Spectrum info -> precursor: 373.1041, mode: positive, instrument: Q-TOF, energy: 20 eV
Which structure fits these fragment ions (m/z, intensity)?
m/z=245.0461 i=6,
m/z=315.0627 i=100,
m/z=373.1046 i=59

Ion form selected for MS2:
[M+Na]+
Neutral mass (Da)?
350.1146
Q: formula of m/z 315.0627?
C13H13ClN4NaO2+
From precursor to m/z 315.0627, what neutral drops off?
C3H6O
From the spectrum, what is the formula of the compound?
C16H19ClN4O3
Tentative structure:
COC(C)c1noc(CNc2cc(N3CCCC3=O)ccc2Cl)n1
